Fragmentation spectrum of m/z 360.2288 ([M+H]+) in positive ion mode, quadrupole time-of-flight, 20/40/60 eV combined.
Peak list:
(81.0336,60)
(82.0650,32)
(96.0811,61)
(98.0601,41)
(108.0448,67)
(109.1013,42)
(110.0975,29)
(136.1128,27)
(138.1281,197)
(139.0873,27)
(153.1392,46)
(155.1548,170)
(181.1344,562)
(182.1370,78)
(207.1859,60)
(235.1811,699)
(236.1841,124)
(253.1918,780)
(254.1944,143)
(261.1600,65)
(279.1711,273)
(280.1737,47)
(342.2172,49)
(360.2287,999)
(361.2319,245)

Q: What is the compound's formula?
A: C20H29N3O3
Q: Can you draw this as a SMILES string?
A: Cc1cc[nH]c1C(=O)N1CCC2(CC1)CC(C)N(C(=O)C1CC(O)C1)C2
Q: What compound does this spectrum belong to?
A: (1s,3s)-3-[3-methyl-8-(3-methyl-1H-pyrrole-2-carbonyl)-2,8-diazaspiro[4.5]decane-2-carbonyl]cyclobutan-1-ol
